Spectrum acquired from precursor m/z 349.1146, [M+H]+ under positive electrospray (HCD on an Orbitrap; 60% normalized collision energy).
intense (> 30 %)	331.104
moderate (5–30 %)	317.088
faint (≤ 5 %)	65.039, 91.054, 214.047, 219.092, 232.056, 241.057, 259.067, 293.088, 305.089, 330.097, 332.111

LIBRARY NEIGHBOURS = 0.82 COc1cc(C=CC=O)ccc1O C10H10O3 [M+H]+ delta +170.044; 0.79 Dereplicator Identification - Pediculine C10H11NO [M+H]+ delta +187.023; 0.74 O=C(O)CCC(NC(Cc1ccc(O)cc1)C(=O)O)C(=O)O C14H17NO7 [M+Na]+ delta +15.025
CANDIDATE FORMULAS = C21H14F2N2O (-0.3 ppm), C14H24Cl2F2O3 (+0.8 ppm), C15H24O5S2 (+2.3 ppm), C10H17ClN8O4 (+3.4 ppm); 50 CHNOPSFCl formulas within 5 ppm
FORMULA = C21H14F2N2O
FRAGMENTS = 331.104 C21H13F2N2+, 330.097 C21H12F2N2+, 317.088 C20H11F2N2+
SMILES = Cc1ccccc1-c1c2nccc(-c3ccc(F)cc3F)c2cc[n+]1[O-]
NAME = p38 MAPK-IN-1
